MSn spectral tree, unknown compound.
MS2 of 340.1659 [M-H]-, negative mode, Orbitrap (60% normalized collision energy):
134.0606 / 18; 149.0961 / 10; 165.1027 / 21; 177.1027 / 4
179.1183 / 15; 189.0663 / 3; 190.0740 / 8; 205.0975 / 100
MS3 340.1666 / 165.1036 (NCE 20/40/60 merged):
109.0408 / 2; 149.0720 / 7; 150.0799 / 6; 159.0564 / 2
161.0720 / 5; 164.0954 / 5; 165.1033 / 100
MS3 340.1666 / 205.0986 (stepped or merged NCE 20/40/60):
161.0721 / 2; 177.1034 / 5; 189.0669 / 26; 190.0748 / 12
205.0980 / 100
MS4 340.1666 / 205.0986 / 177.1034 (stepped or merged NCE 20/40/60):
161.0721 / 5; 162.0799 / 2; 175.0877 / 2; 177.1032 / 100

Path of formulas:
C19H22N3O3-, minus C10H9NO2 gives C9H13N2O-
C19H22N3O3-, minus C8H9NO gives C11H13N2O2-, minus CO gives C10H13N2O-
{"formula": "C19H23N3O3", "smiles": "n1(CC(=O)Nc2cccc(C(C)=O)c2)c(C)nc(C(C)(C)C)cc1=O"}
